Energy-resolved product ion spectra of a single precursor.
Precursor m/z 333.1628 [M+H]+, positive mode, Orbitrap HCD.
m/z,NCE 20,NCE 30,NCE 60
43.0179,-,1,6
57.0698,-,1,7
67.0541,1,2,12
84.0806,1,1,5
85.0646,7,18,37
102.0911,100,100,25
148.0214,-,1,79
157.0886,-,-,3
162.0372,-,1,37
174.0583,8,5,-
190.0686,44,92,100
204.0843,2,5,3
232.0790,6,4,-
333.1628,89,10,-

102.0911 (C5H12NO+) dominates at low energy and 190.0686 (C11H12NS+) at high energy.
Q: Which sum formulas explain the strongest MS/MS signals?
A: 190.0686 C11H12NS+; 162.0372 C9H8NS+; 148.0214 C8H6NS+; 102.0911 C5H12NO+; 85.0646 C5H9O+; 67.0541 C5H7+
Q: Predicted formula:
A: C18H24N2O2S
Q: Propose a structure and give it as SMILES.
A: c1cccc2c(SCC(=O)NCC3CCCO3)cn(CCC)c12
